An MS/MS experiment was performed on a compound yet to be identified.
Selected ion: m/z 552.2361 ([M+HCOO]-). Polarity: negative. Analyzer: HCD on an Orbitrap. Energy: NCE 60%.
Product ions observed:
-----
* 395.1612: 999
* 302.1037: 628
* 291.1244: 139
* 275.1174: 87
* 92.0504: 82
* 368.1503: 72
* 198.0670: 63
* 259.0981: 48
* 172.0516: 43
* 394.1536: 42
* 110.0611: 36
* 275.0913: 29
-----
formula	C29H29N7O2
smiles	Cc1cc(NC(=O)c2cccc(NC(=O)C=CCN(C)C)c2)ccc1Nc1nccc(-c2cccnc2)n1
name	JNK-IN-8
